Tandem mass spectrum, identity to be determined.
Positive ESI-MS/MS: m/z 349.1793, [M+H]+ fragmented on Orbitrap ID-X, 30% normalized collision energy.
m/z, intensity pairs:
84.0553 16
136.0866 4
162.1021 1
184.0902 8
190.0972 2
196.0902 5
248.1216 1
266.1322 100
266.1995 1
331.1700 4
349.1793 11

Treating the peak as [M+H]+ leaves a neutral of 349.1793 - 1.0073 = 348.1720 Da.
Mass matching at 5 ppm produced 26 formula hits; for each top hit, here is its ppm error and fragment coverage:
C14H26FN4O3P -1.8 ppm, 98%
C15H26ClFN4O2 -2.3 ppm, 98%
C16H24N6OS -3.5 ppm, 100%
Rather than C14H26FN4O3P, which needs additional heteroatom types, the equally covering C16H24N6OS is selected (-3.5 ppm, RDBE 8).
Interpretation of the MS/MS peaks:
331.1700 C16H23N6S+, loss of water (H2O)
266.1322 C13H20N3OS+, loss of C3H5N3
196.0902 C9H14N3S+, loss of C7H11N3O
184.0902 C8H14N3S+, loss of C8H11N3O
136.0866 C7H10N3+, loss of C9H15N3OS
84.0553 C3H6N3+, loss of C13H19N3OS
Assign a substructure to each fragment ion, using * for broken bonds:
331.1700 *C1(c2ncnn2C)CCN(c2nc(C3CCCCC3)ns2)CC1
266.1322 *C1(O)CCN(c2nc(C3CCCCC3)ns2)CC1
184.0902 *N(*)c1nc(C2CCCCC2)ns1
84.0553 *c1ncnn1C
Match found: C16H24N6OS / Cn1ncnc1C1(O)CCN(c2nc(C3CCCCC3)ns2)CC1
